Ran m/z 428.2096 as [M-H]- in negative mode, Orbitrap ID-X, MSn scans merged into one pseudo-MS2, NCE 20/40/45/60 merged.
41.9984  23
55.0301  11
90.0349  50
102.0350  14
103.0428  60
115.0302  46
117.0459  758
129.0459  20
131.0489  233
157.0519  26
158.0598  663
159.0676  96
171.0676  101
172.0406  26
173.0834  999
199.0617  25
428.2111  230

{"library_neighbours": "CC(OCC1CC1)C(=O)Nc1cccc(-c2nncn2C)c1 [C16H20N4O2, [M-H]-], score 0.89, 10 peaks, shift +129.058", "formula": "C25H27N5O2", "precursor_ion": "C25H26N5O2-", "fragments": "173.0834 C9H9N4-; 171.0676 C9H7N4-; 159.0676 C8H7N4-; 158.0598 C8H6N4-; 103.0428 C7H5N-", "diagnostic_ions": "41.9984 = cyanate", "smiles": "Cn1cnnc1-c1cccc(NC(=O)C2CC3CCCCC3N2C(=O)c2ccccc2)c1"}
